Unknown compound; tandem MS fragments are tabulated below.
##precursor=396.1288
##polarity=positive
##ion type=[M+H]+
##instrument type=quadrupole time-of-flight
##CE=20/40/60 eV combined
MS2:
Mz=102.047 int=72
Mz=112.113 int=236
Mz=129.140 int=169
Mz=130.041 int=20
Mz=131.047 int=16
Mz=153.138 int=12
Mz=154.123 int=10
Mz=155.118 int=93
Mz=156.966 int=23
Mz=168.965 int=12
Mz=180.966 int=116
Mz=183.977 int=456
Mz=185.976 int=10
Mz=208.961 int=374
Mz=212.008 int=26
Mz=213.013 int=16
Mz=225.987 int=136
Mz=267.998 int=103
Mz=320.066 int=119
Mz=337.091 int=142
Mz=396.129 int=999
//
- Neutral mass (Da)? 395.1208
- Precursor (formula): C18H27BrN3O2+
- Name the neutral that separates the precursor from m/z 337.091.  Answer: C2H5NO
- Molecular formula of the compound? C18H26BrN3O2
- RDBE: 7
- Output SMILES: CC(=O)NC(CC(=O)N1CCCC(C(C)N)C1)c1ccc(Br)cc1
- Name: N-{3-[3-(1-aminoethyl)piperidin-1-yl]-1-(4-bromophenyl)-3-oxopropyl}acetamide
